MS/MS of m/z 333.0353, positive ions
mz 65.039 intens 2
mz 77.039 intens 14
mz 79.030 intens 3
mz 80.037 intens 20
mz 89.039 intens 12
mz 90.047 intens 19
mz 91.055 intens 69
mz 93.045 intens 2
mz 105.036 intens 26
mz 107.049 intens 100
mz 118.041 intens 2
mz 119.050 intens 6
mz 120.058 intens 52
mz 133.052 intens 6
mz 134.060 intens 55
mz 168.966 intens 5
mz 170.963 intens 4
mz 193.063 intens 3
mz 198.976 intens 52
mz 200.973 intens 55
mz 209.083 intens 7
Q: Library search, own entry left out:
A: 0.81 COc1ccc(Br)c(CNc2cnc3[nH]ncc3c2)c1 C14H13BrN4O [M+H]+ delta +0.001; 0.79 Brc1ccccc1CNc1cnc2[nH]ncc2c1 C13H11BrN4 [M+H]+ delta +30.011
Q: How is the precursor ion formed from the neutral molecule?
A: [M+H]+
Q: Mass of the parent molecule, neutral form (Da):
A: 332.0273
Q: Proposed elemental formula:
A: C14H13BrN4O
Q: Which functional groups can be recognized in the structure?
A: methoxy; benzene ring; pyridine; pyrazole; aryl bromide
Q: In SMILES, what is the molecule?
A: COc1ccc(CNc2cnc3[nH]ncc3c2)c(Br)c1
Q: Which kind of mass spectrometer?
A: Bruker timsTOF Pro 2
Q: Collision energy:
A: 60 eV
Q: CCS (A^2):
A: 171.0
